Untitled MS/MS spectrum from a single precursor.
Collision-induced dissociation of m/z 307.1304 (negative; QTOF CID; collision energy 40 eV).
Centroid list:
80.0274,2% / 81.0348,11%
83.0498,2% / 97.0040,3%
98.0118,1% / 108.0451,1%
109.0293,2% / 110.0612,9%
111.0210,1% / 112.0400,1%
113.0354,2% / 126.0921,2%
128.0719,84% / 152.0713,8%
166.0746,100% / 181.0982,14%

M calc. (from [M-H]-): 307.1304 + 1.0073 = 308.1377 Da
Exam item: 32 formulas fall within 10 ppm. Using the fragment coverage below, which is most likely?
C15H20N2O5 +1.5 ppm, 100%
C12H21FN2O6 -2.2 ppm, 100%
C10H21ClN6O3 +4.3 ppm, 100%
C9H21N6O4P +4.8 ppm, 100%
C13H17FN6O2 -6.6 ppm, 100%
Tied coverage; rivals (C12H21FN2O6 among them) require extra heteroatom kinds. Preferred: C15H20N2O5, +1.5 ppm, RDBE 7.
Product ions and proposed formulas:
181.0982 C9H13N2O2-, loss of C6H6O3
166.0746 C8H10N2O2-, loss of C7H9O3
152.0713 C8H10NO2-, loss of C7H9NO3
128.0719 C6H10NO2-, loss of C9H9NO3
110.0612 C6H8NO-, loss of C9H11NO4
81.0348 C5H5O-, loss of C10H14N2O4
Fragment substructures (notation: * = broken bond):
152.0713 *CN(C)C(=O)c1ccc(C)o1
128.0719 *N1CCCC(C(=O)O)C1
81.0348 *c1ccc(C)o1
Taken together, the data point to 1-{2-[N-methyl-1-(5-methylfuran-2-yl)formamido]acetyl}piperidine-3-carboxylic acid (C15H20N2O5; Cc1ccc(C(=O)N(C)CC(=O)N2CCCC(C(=O)O)C2)o1).
